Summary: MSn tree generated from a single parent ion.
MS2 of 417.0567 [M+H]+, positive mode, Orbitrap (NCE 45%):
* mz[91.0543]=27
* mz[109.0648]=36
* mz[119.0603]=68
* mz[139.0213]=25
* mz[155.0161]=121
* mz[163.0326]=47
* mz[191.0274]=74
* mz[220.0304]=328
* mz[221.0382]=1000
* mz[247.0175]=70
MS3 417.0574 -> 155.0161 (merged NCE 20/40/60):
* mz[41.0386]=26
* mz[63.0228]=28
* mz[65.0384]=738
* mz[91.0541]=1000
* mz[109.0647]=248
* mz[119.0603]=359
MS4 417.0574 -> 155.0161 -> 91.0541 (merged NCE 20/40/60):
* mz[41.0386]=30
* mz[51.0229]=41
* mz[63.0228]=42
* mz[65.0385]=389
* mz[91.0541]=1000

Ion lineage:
C19H17N2O5S2+ -(C12H10N2O3S)-> C7H7O2S+ -(O2S)-> C7H7+
Molecular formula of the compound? C19H16N2O5S2. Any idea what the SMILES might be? Cc1ccc(S(=O)(=O)CC(=O)Nc2nc(-c3ccc4c(c3)OCO4)cs2)cc1.
